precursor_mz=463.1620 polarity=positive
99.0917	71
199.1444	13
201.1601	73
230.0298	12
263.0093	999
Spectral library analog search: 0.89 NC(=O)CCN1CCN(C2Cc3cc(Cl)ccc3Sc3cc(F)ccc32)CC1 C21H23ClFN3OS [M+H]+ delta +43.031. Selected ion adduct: [M+H]+. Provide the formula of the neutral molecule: C24H28ClFN2O2S. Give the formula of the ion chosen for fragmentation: C24H29ClFN2O2S+. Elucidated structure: Fc1ccc2c(c1)Sc1ccc(Cl)cc1CC2N1CCN(CCC2OCCCO2)CC1. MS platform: Orbitrap ID-X. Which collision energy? 30% (normalized).
